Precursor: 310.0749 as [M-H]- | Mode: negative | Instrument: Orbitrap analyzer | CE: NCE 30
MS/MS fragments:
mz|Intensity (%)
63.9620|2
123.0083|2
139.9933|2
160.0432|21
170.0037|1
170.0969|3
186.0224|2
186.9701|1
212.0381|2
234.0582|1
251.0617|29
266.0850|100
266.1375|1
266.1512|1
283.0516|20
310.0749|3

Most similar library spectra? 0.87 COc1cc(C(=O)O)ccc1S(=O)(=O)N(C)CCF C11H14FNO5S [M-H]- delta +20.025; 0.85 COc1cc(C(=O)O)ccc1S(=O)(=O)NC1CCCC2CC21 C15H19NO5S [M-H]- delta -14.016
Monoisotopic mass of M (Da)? 311.0827
Molecular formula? C14H17NO5S
MS2 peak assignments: 283.0516 C12H13NO5S-; 266.0850 C13H16NO3S-; 251.0617 C12H13NO3S-; 160.0432 C6H10NO2S-
Functional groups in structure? carboxylic acid, methoxy, sulfonamide, benzene ring
2D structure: COc1cc(C(=O)O)ccc1S(=O)(=O)NC1CC=CCC1
